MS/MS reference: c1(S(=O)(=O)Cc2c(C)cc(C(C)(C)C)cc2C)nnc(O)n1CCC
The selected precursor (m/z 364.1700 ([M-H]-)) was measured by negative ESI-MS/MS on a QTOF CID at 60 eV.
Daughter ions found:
    63.9634	1.00 = O2S-
    141.0553	0.08
    175.1493	0.15 = C13H19-
    175.1548	0.04
CCS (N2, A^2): 190.9
